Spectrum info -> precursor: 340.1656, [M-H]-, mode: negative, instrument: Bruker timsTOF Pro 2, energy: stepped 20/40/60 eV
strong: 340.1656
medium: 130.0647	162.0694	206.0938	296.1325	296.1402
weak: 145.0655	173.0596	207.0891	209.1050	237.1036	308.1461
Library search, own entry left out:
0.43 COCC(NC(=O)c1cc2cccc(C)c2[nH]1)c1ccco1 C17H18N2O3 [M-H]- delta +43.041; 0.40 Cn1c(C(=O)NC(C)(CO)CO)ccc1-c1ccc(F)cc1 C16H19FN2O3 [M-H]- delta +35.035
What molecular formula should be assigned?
C19H23N3O3
Losses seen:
CH4O (methanol) to 308.1461
Enter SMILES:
COC1(c2ccccc2)CN(C(=O)c2n[nH]c3c2CC(C)OC3C)C1
